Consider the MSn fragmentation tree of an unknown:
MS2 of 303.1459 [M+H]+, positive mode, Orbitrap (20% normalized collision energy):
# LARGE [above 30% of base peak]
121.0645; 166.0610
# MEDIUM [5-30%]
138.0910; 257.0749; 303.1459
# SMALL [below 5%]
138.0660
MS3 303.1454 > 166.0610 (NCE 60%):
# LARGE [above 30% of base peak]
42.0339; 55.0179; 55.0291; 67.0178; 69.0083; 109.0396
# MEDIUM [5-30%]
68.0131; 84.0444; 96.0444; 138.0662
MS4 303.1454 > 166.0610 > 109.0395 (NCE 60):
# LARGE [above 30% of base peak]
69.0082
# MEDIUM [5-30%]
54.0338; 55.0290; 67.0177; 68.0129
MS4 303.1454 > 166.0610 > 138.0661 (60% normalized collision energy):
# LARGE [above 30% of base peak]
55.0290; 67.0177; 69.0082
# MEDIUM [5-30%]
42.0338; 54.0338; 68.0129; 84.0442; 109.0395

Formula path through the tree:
C15H19N4O3+ -(C8H11NO)-> C7H8N3O2+ -(C2H3NO)-> C5H5N2O+
C15H19N4O3+ -(C8H11NO)-> C7H8N3O2+ -(CO)-> C6H8N3O+
Formula	C15H18N4O3
Smiles	COc1ccccc1CNC(=O)Cn1c(N)nc(C)cc1=O
Name	2-(2-AMINO-4-METHYL-6-OXO-1,6-DIHYDROPYRIMIDIN-1-YL)-N-[(2-METHOXYPHENYL)METHYL]ACETAMIDE
